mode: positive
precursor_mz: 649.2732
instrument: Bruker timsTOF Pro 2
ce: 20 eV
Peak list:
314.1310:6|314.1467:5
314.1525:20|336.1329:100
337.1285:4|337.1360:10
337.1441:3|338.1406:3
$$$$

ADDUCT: [2M+Na]+
FORMULA: C17H19N3O3
